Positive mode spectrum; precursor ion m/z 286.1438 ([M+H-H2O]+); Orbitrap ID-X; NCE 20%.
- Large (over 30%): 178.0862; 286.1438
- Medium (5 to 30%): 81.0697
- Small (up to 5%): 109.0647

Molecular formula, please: C17H21NO4. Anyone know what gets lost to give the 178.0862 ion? C7H8O. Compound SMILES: CC(O)(CNC(=O)C1CC=CCC1)c1ccc2c(c1)OCO2.
